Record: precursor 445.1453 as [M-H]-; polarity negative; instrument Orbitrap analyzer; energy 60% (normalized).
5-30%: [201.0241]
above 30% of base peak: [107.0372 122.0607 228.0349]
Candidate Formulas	C14H24FN10O2PS (-0.1 ppm), C23H22N6O2S (+0.2 ppm), C14H27F5N2O6S (+3.5 ppm), C13H29ClFN8O2PS (-4.2 ppm); 123 CHNOPSFCl formulas within 5 ppm
Formula	C23H22N6O2S
Precursor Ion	C23H21N6O2S-
Fragments	228.0349 C10H6N5S-, 122.0607 C7H8NO-
Name	N-(3-METHOXYPHENYL)-1-[5-(PYRIMIDIN-5-YL)-[1,3]THIAZOLO[5,4-B]PYRIDIN-2-YL]PIPERIDINE-4-CARBOXAMIDE
Smiles	COc1cccc(NC(=O)C2CCN(c3nc4ccc(-c5cncnc5)nc4s3)CC2)c1
